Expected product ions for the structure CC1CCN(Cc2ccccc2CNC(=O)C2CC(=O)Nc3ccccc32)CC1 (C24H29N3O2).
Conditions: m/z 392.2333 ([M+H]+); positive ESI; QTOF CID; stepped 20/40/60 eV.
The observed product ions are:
	m/z=91.055 intensity=21 id=C7H7+
	m/z=93.071 intensity=36 id=C7H9+
	m/z=105.071 intensity=32 id=C8H9+
	m/z=118.066 intensity=22 id=C8H8N+
	m/z=120.082 intensity=252 id=C8H10N+
	m/z=121.078 intensity=23 id=C7H9N2+
	m/z=128.050 intensity=171 id=C9H6N+
	m/z=146.061 intensity=401 id=C9H8NO+
	m/z=202.160 intensity=28 id=C14H20N+
	m/z=293.129 intensity=54 id=C18H17N2O2+
	m/z=392.236 intensity=1000 id=C24H30N3O2+
Ion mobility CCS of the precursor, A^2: 187.9
